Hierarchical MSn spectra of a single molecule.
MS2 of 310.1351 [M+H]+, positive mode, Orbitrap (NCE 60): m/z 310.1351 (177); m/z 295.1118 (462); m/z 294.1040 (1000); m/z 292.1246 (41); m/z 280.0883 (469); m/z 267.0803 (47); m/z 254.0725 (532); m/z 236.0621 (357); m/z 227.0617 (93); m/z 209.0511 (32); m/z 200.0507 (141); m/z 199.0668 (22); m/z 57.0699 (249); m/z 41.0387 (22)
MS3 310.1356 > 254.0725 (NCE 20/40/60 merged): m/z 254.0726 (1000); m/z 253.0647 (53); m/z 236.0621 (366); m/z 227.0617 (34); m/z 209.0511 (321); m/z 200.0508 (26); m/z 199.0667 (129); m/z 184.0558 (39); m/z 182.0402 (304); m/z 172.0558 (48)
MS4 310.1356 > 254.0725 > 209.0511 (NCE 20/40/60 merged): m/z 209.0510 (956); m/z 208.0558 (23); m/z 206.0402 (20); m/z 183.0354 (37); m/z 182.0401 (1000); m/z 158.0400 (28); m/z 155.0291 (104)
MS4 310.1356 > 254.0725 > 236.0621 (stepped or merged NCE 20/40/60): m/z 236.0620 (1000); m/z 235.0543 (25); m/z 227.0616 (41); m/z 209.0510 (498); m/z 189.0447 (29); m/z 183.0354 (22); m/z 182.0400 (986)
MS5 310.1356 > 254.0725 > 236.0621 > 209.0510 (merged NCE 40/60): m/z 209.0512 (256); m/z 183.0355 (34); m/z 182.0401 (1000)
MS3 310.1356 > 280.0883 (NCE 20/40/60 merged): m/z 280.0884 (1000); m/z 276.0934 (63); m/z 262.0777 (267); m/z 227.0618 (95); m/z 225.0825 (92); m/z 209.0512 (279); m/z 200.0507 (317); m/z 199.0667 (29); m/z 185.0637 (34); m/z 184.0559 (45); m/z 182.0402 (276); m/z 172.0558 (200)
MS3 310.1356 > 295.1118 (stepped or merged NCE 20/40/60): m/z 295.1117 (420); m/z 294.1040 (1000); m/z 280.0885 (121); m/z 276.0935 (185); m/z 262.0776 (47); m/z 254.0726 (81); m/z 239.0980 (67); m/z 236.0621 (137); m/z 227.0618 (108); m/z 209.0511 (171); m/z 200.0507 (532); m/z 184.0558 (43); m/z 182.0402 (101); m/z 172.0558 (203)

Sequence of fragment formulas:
C18H17FN3O+ -(C4H8)-> C14H9FN3O+ -(CH3NO)-> C13H6FN2+
C18H17FN3O+ -(C4H8)-> C14H9FN3O+ -(H2O)-> C14H7FN3+ -(CHN)-> C13H6FN2+
C18H17FN3O+ -(C2H6)-> C16H11FN3O+
C18H17FN3O+ -(CH3)-> C17H14FN3O+
1. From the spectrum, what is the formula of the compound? C18H16FN3O
2. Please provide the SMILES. CC(C)(C)c1nc2c3cc[nH]c(=O)c3c3cc(F)ccc3c2[nH]1
3. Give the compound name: Pyridone 6
